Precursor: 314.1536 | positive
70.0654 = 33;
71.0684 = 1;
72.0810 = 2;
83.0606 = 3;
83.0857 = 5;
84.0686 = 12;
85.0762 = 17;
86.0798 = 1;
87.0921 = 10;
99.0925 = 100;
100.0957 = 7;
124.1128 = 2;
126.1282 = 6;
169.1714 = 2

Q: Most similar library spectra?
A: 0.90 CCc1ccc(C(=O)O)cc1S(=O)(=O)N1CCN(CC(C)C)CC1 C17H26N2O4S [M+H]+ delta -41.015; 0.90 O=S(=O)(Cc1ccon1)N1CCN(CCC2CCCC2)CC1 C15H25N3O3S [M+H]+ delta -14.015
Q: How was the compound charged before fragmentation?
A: [M+H]+
Q: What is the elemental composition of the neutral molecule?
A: C14H23N3O3S
Q: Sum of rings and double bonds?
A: 5
Q: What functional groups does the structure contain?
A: tertiary amine, sulfonamide, piperazine
Q: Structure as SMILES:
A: O=S(=O)(Cc1ccon1)N1CCN(CC2CCCC2)CC1
Q: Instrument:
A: Bruker timsTOF Pro 2
Q: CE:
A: 60 eV
Q: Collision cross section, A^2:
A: 169.4
